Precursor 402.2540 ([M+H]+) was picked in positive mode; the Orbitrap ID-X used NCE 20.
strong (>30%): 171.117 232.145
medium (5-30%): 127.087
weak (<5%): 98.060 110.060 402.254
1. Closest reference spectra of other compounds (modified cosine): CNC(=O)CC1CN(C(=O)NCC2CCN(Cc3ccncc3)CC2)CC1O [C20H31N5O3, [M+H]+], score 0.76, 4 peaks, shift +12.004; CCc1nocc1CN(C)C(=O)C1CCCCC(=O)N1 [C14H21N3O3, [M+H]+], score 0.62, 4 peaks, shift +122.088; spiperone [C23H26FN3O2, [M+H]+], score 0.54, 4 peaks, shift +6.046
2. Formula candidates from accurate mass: C26H31N3O (0.0 ppm), C18H33ClFN7 (-0.7 ppm), C16H29F2N9O (+1.0 ppm), C14H34F2N7O2P (-3.1 ppm), C12H36N9O2PS (+4.2 ppm); 23 CHNOPSFCl formulas within 5 ppm
3. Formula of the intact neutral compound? C26H31N3O
4. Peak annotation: 232.145 C13H18N3O+; 171.117 C13H15+; 127.087 C6H11N2O+
5. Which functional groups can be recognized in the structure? lactam; tertiary amine; aniline nitrogen; benzene ring; piperidine
6. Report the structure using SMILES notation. O=C1NCN(c2ccccc2)C12CCN(C1CCC3CCCc4cccc1c43)CC2
